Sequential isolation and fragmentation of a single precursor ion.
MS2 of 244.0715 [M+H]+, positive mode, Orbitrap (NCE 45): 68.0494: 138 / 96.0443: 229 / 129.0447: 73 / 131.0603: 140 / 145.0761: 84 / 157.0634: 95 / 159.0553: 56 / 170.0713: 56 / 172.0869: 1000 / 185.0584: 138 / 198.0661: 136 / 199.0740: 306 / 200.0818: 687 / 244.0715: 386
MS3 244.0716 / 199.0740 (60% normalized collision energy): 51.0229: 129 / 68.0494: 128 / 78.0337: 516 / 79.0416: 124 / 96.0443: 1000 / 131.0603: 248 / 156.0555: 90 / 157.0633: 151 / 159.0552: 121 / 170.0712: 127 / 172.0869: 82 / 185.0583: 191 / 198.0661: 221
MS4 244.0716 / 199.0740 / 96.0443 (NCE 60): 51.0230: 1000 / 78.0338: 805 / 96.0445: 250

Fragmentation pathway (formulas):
C12H10N3O3+, minus CHO2 gives C11H9N3O+
Which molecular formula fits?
C12H9N3O3
Deduced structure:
Cn1c(C(=O)O)cc2c(=O)n3ccccc3nc21
